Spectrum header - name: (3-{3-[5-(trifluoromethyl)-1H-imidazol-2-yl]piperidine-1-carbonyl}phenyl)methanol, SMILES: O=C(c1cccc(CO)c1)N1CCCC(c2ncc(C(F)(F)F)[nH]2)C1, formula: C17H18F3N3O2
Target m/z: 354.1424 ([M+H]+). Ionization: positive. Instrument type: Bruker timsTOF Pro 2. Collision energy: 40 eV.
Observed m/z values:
- high: 135.045 [C8H7O2+]
- mid: 89.040 107.050 119.050
- low: 91.055 181.078
CCS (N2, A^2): 180.2
